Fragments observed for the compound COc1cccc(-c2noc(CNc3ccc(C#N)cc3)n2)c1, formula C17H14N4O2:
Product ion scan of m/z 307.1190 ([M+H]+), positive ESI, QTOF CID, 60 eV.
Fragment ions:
major (above 30% of base peak):
77.039	92.026	102.034	104.050	131.061
moderate (5-30%):
75.023	104.045	107.050
